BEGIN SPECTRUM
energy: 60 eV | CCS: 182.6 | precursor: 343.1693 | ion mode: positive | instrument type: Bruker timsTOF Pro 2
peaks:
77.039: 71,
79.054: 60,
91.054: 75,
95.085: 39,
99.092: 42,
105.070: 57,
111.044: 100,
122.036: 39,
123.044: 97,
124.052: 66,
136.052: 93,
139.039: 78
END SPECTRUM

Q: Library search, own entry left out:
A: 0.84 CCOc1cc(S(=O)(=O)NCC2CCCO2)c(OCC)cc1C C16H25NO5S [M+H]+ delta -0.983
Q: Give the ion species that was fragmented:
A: [M+H]+
Q: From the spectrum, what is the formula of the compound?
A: C16H26N2O4S
Q: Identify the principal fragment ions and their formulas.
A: 105.070 C8H9+; 99.092 C5H11N2+; 77.039 C6H5+
Q: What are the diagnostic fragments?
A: 77.039 = phenyl
Q: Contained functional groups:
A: tertiary amine, sulfonamide, benzene ring, piperazine
Q: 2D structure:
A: CCOc1cc(S(=O)(=O)N2CCN(C)CC2)c(OCC)cc1C
